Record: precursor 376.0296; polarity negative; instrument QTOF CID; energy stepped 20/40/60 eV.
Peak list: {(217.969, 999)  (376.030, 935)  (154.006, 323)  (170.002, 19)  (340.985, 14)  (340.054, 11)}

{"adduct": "[M+Cl]-", "neutral_mass": "341.0601", "formula": "C14H16ClN3O3S", "smiles": "N#CCN(C1CCCC1)S(=O)(=O)c1cc(Cl)cc(C(N)=O)c1"}
